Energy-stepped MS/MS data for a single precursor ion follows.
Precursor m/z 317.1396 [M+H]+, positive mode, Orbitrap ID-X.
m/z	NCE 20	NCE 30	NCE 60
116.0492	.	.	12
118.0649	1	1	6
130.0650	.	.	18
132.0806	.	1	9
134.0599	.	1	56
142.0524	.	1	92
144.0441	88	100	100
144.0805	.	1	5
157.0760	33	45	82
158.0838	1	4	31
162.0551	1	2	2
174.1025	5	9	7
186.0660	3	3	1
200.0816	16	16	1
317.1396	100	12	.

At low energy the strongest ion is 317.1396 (C19H17N4O+), but at high energy 144.0441 (C9H6NO+) outgrows it.
What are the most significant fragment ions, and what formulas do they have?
200.0816 C11H10N3O+, 158.0838 C10H10N2+, 157.0760 C10H9N2+, 144.0441 C9H6NO+, 142.0524 C9H6N2+, 130.0650 C9H8N+, 116.0492 C8H6N+
Elemental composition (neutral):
C19H16N4O
Report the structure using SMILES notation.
Cn1cc(C=NNC(=O)c2cccc3cc[nH]c23)c2ccccc21
